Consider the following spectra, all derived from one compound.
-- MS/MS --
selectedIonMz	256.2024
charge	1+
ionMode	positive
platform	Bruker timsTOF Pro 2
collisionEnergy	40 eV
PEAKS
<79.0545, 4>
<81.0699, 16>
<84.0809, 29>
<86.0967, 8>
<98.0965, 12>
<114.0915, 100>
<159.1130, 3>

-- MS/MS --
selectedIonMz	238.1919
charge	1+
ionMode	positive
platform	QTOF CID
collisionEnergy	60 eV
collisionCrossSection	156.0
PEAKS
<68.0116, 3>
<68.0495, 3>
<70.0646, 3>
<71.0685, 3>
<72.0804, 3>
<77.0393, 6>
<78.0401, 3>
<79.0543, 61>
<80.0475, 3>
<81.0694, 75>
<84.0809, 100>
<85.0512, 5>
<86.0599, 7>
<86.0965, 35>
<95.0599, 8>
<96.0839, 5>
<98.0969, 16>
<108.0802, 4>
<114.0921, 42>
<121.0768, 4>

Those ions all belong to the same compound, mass 255.1951 from 256.2024 as [M+H]+; 255.1952 from 238.1919 as [M+H-H2O]+.
{"formula": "C13H25N3O2", "fragments": "from the [M+H-H2O]+ precursor, 114.0921 C6H12NO+, 86.0965 C5H12N+, 84.0809 C5H10N+, 81.0694 C6H9+, 79.0543 C6H7+", "smiles": "CCN1CCOC(C(=O)NC2CCCCC2N)C1"}
